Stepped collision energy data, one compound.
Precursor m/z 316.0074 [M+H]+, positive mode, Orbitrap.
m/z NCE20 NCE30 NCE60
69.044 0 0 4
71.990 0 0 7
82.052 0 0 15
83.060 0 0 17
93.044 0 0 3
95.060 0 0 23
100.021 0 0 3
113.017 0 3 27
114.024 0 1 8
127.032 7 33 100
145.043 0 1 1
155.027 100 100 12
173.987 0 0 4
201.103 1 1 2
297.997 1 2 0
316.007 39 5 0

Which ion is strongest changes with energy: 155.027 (C6H7N2OS+) at the low end, 127.032 (C5H7N2S+) at the high end.
- Assign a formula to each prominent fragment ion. 155.027 C6H7N2OS+; 127.032 C5H7N2S+; 113.017 C4H5N2S+; 83.060 C4H7N2+; 82.052 C4H6N2+
- Based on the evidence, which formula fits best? C12H11Cl2N3OS
- Resolved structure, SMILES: Cn1ccnc1SCC(=O)Nc1cc(Cl)ccc1Cl
